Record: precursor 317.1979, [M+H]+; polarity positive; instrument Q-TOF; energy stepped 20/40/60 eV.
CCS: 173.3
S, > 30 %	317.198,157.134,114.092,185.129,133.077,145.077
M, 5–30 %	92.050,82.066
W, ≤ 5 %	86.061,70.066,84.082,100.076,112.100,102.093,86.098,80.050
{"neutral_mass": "316.1899", "precursor_ion": "C17H25N4O2+", "fragments": "185.129 C9H17N2O2+, 157.134 C8H17N2O+, 145.077 C9H9N2+, 133.077 C8H9N2+, 114.092 C6H12NO+", "formula": "C17H24N4O2", "rdbe": "8", "groups": "lactam; methoxy; tertiary amine; pyridine; imidazole", "name": "1-(2-methoxyethyl)-4-({6-methylimidazo[1,2-a]pyridin-3-yl}methyl)-1,4-diazepan-2-one", "smiles": "COCCN1CCCN(Cc2cnc3ccc(C)cn23)CC1=O"}
